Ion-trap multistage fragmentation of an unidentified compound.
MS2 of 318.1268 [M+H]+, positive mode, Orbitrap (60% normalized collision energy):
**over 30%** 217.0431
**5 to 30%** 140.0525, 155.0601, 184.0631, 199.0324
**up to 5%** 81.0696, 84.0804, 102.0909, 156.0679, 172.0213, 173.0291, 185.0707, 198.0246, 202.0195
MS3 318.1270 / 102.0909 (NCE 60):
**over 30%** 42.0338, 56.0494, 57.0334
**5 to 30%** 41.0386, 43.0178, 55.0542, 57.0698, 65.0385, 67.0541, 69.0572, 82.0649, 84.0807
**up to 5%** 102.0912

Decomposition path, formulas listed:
C16H20N3O2S+, minus C11H8N2OS gives C5H12NO+
Q: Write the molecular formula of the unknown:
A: C16H19N3O2S
Q: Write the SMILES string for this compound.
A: Cc1ccc(-c2ncccc2NC(=O)N2CCCC2CO)s1
